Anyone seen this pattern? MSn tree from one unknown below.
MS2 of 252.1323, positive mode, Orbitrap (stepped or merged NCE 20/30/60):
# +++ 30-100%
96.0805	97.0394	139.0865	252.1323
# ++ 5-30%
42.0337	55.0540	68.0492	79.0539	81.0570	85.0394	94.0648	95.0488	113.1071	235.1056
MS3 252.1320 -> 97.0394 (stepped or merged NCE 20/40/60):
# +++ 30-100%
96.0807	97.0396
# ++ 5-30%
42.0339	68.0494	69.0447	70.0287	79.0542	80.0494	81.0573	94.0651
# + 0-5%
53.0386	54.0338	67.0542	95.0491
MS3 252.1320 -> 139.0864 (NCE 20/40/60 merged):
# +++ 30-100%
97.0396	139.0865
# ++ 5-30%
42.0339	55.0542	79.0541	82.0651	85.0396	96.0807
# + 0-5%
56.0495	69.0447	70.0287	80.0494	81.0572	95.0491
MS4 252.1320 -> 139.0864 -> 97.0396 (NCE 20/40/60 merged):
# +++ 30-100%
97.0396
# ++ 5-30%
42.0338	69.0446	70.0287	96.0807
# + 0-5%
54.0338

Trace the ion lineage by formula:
C10H17F3N3O+ -(C6H12F3N)-> C4H5N2O+
C10H17F3N3O+ -(C3H6F3N)-> C7H11N2O+ -(C3H6)-> C4H5N2O+
State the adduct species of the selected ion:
[M+H]+
Which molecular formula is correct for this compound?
C10H16F3N3O
Tentative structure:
C1CC2CN(C(=O)NCCC(F)(F)F)CC12N
